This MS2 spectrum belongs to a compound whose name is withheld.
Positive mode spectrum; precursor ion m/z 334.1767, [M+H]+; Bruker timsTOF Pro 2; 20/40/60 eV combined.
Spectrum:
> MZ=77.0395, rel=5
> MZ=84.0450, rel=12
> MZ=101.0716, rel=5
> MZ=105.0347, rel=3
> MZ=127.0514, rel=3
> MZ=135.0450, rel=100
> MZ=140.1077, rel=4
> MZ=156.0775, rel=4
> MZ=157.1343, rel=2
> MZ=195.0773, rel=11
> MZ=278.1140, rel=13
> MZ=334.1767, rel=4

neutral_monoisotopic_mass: 333.1689. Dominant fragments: 278.1140 C13H16N3O4+; 195.0773 C9H11N2O3+; 156.0775 C6H10N3O2+; 140.1077 C8H14NO+; 135.0450 C8H7O2+; 101.0716 C4H9N2O+; 84.0450 C4H6NO+; 77.0395 C6H5+. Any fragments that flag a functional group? 135.0450 = methylenedioxybenzyl or methoxybenzoyl, 77.0395 = phenyl. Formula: C17H23N3O4. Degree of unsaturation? 8. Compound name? 1-[(1,3-dioxaindan-5-yl)methyl]-3-(1-tert-butyl-5-oxopyrrolidin-3-yl)urea. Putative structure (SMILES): CC(C)(C)N1CC(NC(=O)NCc2ccc3c(c2)OCO3)CC1=O.
